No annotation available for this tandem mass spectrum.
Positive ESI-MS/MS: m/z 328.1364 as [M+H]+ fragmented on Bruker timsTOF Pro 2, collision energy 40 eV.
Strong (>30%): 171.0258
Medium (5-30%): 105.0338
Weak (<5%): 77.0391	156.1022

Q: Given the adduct [M+H]+, what is the neutral mass? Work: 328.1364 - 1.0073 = 327.1291 Da.
Taking C16H19F2NO4 from the 46 candidates at 10 ppm (+2.8 ppm error, RDBE 7).
Interpretation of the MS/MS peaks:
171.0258 C8H5F2O2+, loss of C8H15NO2
105.0338 C7H5O+, loss of C9H15F2NO3
77.0391 C6H5+, loss of C10H15F2NO4; phenyl
Pieces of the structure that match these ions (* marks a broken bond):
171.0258 *Cc1cccc2c1OC(F)(F)O2
ID: CC1CCC(C(=O)O)C(C)N1Cc1cccc2c1OC(F)(F)O2  FORMULA: C16H19F2NO4
